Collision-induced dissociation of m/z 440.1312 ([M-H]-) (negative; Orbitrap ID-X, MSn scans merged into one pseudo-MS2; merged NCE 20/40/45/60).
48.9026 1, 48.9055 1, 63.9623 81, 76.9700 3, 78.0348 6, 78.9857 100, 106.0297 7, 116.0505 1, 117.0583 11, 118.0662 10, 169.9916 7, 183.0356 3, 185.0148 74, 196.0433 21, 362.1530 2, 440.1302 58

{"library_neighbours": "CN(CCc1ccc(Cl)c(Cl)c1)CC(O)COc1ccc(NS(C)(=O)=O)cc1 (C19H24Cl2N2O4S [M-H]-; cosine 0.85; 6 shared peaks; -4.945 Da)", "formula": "C19H27N3O5S2", "class": "Benzene and substituted derivatives / Sulfanilides", "smiles": "CN(CCOc1ccc(NS(C)(=O)=O)cc1)CCc1ccc(NS(C)(=O)=O)cc1", "name": "Dofetilide"}
